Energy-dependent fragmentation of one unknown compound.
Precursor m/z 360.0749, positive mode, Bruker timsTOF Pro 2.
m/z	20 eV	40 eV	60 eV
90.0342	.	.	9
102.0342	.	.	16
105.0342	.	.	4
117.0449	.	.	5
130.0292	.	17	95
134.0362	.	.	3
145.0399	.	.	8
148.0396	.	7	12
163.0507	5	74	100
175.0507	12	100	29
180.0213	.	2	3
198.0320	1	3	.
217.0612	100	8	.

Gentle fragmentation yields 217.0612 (C11H9N2O3+) as the main ion, while stronger fragmentation makes 163.0507 (C8H7N2O2+) the main ion.
ADDUCT: [M+H]+
FRAGMENTS: 217.0612 C11H9N2O3+; 175.0507 C9H7N2O2+; 163.0507 C8H7N2O2+; 148.0396 C8H6NO2+; 130.0292 C8H4NO+; 102.0342 C7H4N+
FORMULA: C17H14ClN3O4
SMILES: O=C(CCn1[nH]c(=O)c2ccccc2c1=O)Nc1cccc(Cl)c1O
